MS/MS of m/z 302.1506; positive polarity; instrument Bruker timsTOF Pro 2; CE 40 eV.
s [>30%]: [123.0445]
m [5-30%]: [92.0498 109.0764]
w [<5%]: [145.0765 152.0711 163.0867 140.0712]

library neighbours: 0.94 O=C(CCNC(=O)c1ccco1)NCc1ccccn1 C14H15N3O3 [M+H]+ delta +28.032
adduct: [M+H]+
formula: C16H19N3O3
fragments: 123.0445 C7H7O2+, 109.0764 C6H9N2+, 92.0498 C6H6N+
smiles: Cc1cc(C)c(C(=O)NCCC(=O)NCc2ccccn2)o1
